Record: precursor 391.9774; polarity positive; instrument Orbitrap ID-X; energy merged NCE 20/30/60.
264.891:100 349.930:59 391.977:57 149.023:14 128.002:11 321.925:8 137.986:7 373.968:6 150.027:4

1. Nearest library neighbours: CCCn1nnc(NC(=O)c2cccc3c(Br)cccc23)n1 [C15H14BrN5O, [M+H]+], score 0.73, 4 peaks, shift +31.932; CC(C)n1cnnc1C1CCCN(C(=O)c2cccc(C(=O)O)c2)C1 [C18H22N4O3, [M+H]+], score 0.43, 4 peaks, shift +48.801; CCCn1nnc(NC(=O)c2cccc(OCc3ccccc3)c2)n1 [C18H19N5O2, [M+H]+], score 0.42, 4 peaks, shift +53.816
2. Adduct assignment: [M+H]+
3. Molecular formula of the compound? C11H11ClIN5O
4. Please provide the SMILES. CCCn1nnc(NC(=O)c2cc(I)ccc2Cl)n1
5. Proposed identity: 2-chloro-5-iodo-N-(2-propyl-2H-tetrazol-5-yl)benzamide
